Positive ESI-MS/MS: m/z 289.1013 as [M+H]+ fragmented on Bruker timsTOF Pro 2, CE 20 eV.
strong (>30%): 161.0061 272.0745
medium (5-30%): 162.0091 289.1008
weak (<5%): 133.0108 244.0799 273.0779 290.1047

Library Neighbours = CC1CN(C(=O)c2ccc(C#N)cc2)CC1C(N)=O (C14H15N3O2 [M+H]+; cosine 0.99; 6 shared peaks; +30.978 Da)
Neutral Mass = 288.0932
Candidate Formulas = C15H16N2O2S (+2.7 ppm), C14H18ClFO3 (+4.1 ppm), C11H16N2O7 (-6.0 ppm), C7H12F4N6O2 (-6.1 ppm), C7H15ClF2N6O2 (+9.4 ppm); 43 CHNOPSFCl formulas within 10 ppm
Formula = C15H16N2O2S
Smiles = NC(=O)C1CCCN(C(=O)c2ccc3sccc3c2)C1
